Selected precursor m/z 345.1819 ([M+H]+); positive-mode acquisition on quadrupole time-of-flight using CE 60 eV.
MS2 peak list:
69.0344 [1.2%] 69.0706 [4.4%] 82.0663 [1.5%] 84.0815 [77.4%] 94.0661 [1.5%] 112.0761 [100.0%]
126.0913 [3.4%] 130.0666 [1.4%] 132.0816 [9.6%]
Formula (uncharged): C19H24N2O4
Q: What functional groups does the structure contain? ester, amide, methoxy, benzene ring, piperidine
Identify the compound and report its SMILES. COC(=O)C1CCN(C(=O)C2CCCN(C(C)=O)C2)c2ccccc21
